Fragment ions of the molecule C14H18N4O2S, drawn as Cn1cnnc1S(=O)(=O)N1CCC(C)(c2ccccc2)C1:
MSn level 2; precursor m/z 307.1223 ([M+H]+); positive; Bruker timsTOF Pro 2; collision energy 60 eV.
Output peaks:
# +++ (above 30% of base peak)
84.056	91.055	115.055	117.072
# ++ (5-30%)
77.039	83.049	105.071	128.063	129.070	130.079	144.081	146.002
